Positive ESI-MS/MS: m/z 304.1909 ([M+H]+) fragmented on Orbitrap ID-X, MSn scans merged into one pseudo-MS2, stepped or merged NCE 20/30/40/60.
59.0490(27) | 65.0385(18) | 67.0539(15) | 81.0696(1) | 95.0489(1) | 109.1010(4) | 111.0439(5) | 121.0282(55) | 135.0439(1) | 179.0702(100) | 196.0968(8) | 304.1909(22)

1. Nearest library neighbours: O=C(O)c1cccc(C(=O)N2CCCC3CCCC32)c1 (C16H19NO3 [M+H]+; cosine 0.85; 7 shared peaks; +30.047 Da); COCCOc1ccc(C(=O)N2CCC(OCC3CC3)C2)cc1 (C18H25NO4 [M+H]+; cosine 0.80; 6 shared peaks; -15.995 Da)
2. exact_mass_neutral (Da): 303.1834
3. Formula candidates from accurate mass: C18H25NO3 (+0.6 ppm), C16H27F2NS (+1.3 ppm), C8H23F2N7O3 (+1.9 ppm), C13H25F4NO2 (+4.9 ppm); 8 CHNOPSFCl formulas within 5 ppm
4. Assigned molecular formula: C18H25NO3
5. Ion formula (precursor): C18H26NO3+
6. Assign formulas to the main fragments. 179.0702 C10H11O3+, 121.0282 C7H5O2+, 59.0490 C3H7O+
7. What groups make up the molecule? amide, methoxy, benzene ring
8. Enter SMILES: COCCOc1ccc(C(=O)NCCC2=CCCCC2)cc1
